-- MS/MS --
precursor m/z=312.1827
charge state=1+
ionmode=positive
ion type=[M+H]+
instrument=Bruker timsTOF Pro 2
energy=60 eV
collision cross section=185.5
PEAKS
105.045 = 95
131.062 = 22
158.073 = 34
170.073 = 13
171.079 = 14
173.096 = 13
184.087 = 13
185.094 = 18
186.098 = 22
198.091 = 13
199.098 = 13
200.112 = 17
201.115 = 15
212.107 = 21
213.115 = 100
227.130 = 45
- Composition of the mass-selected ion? C17H22N5O+
- What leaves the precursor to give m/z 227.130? C4H7NO
- Which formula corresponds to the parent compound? C17H21N5O
- Structure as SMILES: CCc1cc(N2CCN(C(C)=O)CC2)nc(-c2ccncc2)n1
